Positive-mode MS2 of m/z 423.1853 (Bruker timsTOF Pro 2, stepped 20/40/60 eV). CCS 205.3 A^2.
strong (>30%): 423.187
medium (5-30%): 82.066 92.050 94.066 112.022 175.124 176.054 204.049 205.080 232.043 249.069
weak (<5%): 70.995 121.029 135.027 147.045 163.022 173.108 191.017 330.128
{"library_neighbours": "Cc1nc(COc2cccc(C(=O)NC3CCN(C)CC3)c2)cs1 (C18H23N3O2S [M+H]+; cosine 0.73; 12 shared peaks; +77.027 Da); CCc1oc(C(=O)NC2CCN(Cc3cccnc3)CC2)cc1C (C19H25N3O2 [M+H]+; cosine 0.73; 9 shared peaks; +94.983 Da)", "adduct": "[M+H]+", "formula": "C23H26N4O2S", "smiles": "Cc1nc(COc2cccc(C(=O)NC3CCN(Cc4cccnc4)CC3)c2)cs1"}
